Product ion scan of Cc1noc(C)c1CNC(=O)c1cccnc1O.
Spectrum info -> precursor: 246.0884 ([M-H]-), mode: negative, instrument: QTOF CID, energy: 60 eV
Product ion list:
# MAJOR, over 30%
94.031 [C5H4NO-],119.025 [C6H3N2O-]
# MODERATE, 5 to 30%
92.015 [C5H2NO-],91.030 [C5H3N2-]
# MINOR, up to 5%
82.031 [C4H4NO-],137.034 [C6H5N2O2-]
Collision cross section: 156.5
